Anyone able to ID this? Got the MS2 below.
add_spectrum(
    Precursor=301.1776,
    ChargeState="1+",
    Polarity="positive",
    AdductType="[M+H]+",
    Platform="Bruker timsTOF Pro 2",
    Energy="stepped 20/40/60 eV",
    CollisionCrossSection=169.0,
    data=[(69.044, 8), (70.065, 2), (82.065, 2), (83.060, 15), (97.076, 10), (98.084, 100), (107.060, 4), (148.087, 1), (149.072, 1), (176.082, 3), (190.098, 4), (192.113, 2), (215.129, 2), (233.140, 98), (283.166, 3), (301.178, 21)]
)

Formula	C15H20N6O
Smiles	Cc1cc(C(=O)N2CCN(C)C(c3ncc[nH]3)C2)nc(C)n1
